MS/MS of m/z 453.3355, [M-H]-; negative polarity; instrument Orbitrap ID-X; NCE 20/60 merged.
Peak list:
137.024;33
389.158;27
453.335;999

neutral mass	454.3447
candidate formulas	C28H45F3O (+1.2 ppm), C28H48F2S (-3.7 ppm), C30H46O3 (-4.2 ppm); 18 CHNOPSFCl formulas within 5 ppm
formula	C30H46O3
class	Prenol lipids / Triterpenoids
np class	Terpenoids; Triterpenoids
groups	carboxylic acid, ketone, steroid-type tetracycle
smiles	C=C(C)C1CCC2(C(=O)O)CCC3(C)C(CCC4C5(C)CCC(=O)C(C)(C)C5CCC43C)C12
name	Betulonic acid
